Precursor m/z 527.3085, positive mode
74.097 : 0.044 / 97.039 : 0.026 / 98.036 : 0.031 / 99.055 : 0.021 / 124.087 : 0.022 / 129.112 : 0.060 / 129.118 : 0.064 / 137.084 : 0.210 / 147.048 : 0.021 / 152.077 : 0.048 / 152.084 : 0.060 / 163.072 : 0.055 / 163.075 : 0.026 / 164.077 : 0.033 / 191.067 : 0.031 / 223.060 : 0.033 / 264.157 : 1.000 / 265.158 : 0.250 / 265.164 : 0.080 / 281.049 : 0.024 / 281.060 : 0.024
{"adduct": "[2M+H]+", "formula": "C11H17N7O", "rdbe": "7", "smiles": "CC(Nc1ccc2nnnn2n1)C(=O)NC(C)(C)C", "instrument": "Bruker timsTOF Pro 2", "collision_energy": "40 eV", "ccs": "221.6"}
